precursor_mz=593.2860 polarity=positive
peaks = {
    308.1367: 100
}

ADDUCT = [2M+Na]+
FORMULA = C16H19N3O2
FRAGMENTS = 308.1367 C16H19N3NaO2+
INSTRUMENT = Bruker timsTOF Pro 2
COLLISION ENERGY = 40 eV
CCS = 242.8
